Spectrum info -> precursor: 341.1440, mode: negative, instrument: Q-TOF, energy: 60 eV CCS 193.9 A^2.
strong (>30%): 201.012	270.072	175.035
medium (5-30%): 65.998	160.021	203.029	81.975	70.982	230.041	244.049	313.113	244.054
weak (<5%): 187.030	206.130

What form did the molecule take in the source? [M-H]-. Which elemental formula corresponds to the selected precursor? C18H21N4OS-. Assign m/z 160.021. C9H6NS-. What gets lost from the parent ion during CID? C4H9N (pyrrolidine) to 270.072. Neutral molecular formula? C18H22N4OS. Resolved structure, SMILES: O=C(Nc1cc(-c2ccccc2)ns1)N1CCC(N2CCCC2)C1. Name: N-(3-phenyl-1,2-thiazol-5-yl)-[1,3'-bipyrrolidine]-1'-carboxamide.
